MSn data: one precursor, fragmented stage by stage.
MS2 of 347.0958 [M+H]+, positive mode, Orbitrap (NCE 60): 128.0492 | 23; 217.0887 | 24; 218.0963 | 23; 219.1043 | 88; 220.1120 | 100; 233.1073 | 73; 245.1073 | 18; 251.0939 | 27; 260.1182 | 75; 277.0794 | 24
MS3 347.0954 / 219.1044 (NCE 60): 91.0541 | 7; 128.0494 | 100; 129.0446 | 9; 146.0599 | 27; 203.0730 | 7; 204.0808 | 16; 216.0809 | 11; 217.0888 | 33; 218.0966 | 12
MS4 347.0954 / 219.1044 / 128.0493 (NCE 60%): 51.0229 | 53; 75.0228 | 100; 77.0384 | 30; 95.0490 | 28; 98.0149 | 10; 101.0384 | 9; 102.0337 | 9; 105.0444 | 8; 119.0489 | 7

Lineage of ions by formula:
C19H15N4OS+, minus C3H2N3OS gives C16H13N+, minus C7H7 gives C9H6N+
{"formula": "C19H14N4OS", "smiles": "Cc1ccccc1-c1cc(C(=O)Nc2nncs2)c2ccccc2n1"}
